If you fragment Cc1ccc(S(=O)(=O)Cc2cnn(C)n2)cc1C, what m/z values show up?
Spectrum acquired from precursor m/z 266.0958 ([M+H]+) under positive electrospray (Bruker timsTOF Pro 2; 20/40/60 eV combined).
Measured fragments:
96.0564/100  153.0374/84  91.0546/7  125.0425/4  77.0397/3  105.0703/3  92.0623/2
Collision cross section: 161.4
